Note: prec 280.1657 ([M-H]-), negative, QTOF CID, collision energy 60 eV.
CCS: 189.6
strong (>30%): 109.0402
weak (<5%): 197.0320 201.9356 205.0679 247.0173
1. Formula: C14H23N3O3
2. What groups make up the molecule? urea, morpholine
3. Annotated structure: CCc1noc(C)c1NC(=O)N1CCOC(C)(CC)C1
4. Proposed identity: 2-ethyl-N-(3-ethyl-5-methyl-1,2-oxazol-4-yl)-2-methylmorpholine-4-carboxamide
